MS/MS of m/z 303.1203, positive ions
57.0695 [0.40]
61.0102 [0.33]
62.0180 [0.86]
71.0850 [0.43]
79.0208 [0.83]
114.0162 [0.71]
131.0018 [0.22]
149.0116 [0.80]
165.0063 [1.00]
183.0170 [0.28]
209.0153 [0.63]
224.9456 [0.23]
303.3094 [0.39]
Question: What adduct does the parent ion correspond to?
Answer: [M+Na]+
Question: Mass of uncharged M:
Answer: 280.1311
Question: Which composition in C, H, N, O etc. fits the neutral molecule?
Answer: C15H20O5
Question: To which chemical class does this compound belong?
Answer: Lipids and lipid-like molecules > Prenol lipids
Question: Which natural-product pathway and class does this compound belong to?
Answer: Terpenoids; Sesquiterpenoids; Arteminisin
Question: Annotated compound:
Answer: Artemisitene
Question: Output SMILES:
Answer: C=C1C(=O)OC2OC3(C)CCC4C(C)CCC1C24OO3
Question: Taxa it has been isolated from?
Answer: Artemisia carvifolia, Artemisia apiacea and others
Question: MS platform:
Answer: Orbitrap ID-X
Question: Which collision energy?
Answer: NCE 30
